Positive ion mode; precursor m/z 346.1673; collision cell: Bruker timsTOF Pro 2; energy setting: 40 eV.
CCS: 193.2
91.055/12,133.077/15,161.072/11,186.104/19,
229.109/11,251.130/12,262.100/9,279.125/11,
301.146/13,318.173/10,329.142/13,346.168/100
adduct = [M+H]+
candidate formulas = C20H19N5O (+3.1 ppm), C14H21F2N5O3 (-3.5 ppm), C14H26F3NO3S (+4.3 ppm), C20H27NS2 (+4.4 ppm); 46 CHNOPSFCl formulas within 10 ppm
formula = C20H19N5O
fragments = 329.142 C20H17N4O+, 186.104 C11H12N3+, 133.077 C8H9N2+
groups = benzene ring, pyrimidine
smiles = Oc1nc(C2CC2)nc2c1CN(c1ccnc(Cc3ccccc3)n1)C2
name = 6-(2-benzylpyrimidin-4-yl)-2-cyclopropyl-5H,6H,7H-pyrrolo[3,4-d]pyrimidin-4-ol
